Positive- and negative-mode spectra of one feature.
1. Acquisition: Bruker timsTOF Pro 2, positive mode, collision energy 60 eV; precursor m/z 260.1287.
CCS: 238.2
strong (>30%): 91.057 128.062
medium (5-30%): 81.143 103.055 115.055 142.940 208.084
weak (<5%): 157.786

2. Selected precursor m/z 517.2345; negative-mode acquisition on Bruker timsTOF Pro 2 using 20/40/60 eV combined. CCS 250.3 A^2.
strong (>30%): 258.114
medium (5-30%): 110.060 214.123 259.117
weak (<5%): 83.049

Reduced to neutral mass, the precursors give 259.1214 from 260.1287 as [M+H]+, 259.1209 from 517.2345 as [2M-H]-.
- Provide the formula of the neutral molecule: C15H17NO3
- Which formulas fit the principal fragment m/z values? from the [2M-H]- precursor, 258.114 C15H16NO3-, 214.123 C14H16NO-, 110.060 C6H8NO-
- Identify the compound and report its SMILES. O=C(O)C1CC1C(=O)NC1CC(c2ccccc2)C1
